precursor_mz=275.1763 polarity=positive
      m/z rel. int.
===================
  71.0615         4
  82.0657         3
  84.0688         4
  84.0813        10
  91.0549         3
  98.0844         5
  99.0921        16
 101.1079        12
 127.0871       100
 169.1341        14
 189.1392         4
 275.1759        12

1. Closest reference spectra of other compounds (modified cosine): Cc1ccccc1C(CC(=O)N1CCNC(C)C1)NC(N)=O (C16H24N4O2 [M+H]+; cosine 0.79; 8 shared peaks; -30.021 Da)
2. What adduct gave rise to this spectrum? [M+H]+
3. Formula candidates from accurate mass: C16H22N2O2 (+3.3 ppm), C15H27ClO2 (-3.4 ppm), C13H26N2O2S (-9.0 ppm), C11H20F2N6 (-9.9 ppm); 10 CHNOPSFCl formulas within 10 ppm
4. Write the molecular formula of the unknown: C16H22N2O2
5. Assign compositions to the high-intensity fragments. 169.1341 C9H17N2O+; 127.0871 C6H11N2O+; 99.0921 C5H11N2+
6. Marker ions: 91.0549 = benzyl/tropylium
7. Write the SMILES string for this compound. c1(C2OCCC2C(=O)N2CCNC(C)C2)ccccc1
8. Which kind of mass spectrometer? Bruker timsTOF Pro 2
9. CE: stepped 20/40/60 eV
